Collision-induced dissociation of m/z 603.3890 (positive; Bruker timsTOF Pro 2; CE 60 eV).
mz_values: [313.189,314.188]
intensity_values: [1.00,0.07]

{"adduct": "[2M+Na]+", "formula": "C17H26N2O2", "fragments": "313.189 C17H26N2NaO2+", "smiles": "CC(C)COC1CCN(C(=O)C(N)Cc2ccccc2)C1", "name": "2-amino-1-[3-(2-methylpropoxy)pyrrolidin-1-yl]-3-phenylpropan-1-one"}
